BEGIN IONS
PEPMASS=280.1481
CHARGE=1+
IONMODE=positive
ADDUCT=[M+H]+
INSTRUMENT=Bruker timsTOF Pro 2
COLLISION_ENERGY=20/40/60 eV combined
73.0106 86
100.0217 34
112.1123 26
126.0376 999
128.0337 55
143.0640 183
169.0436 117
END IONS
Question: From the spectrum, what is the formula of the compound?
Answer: C14H21N3OS
Question: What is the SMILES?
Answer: Cc1csc(C(C)NC(=O)NCC2CC=CCC2)n1
Question: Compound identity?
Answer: 1-[(cyclohex-3-en-1-yl)methyl]-3-[1-(4-methyl-1,3-thiazol-2-yl)ethyl]urea
